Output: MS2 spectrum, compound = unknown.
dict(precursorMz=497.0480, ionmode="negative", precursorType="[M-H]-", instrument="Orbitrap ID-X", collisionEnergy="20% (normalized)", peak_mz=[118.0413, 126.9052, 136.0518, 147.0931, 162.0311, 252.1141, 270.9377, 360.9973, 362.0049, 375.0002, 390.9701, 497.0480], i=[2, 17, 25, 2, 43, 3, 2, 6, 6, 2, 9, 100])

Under [M-H]-, neutral M equals 497.0480 + 1.0073 = 498.0553 Da.
Elemental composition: C22H19IN4O2, 0.0 ppm, RDBE 15.
Working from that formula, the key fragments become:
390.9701 C14H8IN4O2-, loss of C8H10
362.0049 C16H13INO-, loss of C6H5N3O
162.0311 C7H4N3O2-, loss of C15H14IN
136.0518 C6H6N3O-, loss of C16H12INO
126.9052 I-, loss of C22H18N4O2; iodide
What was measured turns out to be Cc1ccc(C2Nc3ccc(I)cc3C(=O)N2NC(=O)c2ccncc2)c(C)c1, i.e. C22H19IN4O2.
